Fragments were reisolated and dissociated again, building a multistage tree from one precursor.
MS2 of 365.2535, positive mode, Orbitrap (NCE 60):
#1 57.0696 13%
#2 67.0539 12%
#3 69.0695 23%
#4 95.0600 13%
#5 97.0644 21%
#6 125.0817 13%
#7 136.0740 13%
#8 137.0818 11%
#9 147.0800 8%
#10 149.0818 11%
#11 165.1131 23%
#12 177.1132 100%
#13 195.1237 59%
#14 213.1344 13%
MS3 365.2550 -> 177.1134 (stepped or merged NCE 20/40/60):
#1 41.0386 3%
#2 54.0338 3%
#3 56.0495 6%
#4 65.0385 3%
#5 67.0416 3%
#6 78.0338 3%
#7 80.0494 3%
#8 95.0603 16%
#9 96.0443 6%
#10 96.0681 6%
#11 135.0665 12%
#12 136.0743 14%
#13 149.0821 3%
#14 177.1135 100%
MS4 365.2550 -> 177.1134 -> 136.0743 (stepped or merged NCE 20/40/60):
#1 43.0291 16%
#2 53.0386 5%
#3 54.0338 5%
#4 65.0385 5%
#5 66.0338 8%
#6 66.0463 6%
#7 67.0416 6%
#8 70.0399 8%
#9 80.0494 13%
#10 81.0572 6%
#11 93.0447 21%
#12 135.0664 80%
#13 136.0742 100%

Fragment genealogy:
C19H33N4O3+ -(C10H20O3)-> C9H13N4+ -(C3H5)-> C6H8N4+
Q: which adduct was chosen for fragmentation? [M+H]+. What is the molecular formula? C19H32N4O3. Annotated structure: CC(C)Cn1c(C2CCCO2)nnc1N1CC(C)OC2(CCOCC2)C1.
